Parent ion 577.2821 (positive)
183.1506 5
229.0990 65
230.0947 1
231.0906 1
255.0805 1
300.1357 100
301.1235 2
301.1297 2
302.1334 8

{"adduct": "[2M+Na]+", "formula": "C11H23N3O3S", "smiles": "O=S(C)(=O)NCCC1CCCCN1C(=O)NCC", "name": "N-ethyl-2-(2-methanesulfonamidoethyl)piperidine-1-carboxamide", "instrument": "Bruker timsTOF Pro 2", "collision_energy": "60 eV", "ccs": "228.0"}
